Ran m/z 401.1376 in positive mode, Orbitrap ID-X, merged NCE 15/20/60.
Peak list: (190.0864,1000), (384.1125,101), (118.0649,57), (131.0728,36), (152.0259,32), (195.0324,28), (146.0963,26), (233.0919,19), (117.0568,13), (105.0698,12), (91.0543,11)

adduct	[M+NH4]+
formula	C20H18ClN3O3
smiles	CC(NC(=O)c1cc2cc(Cl)ccc2[nH]1)c1cccc(N2CCOC2=O)c1
